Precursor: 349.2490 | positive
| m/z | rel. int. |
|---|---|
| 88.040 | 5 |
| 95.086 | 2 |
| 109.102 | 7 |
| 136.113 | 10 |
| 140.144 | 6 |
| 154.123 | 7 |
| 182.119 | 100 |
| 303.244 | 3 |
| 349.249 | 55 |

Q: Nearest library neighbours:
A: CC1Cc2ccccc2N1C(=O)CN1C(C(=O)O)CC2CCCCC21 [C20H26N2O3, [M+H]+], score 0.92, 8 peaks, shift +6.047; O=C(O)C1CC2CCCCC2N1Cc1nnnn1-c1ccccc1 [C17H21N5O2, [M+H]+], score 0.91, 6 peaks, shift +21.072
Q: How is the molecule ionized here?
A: [M+H]+
Q: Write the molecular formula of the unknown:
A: C20H32N2O3
Q: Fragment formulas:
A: 182.119 C10H16NO2+; 136.113 C9H14N+; 109.102 C8H13+
Q: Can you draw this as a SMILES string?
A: O=C(O)C1CC2CCCCC2N1CC(=O)N1CCCC2CCCCC21
Q: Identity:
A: 1-[2-(decahydroquinolin-1-yl)-2-oxoethyl]-octahydro-1H-indole-2-carboxylic acid
Q: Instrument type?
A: Bruker timsTOF Pro 2
Q: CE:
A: stepped 20/40/60 eV
Q: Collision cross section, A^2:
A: 187.9
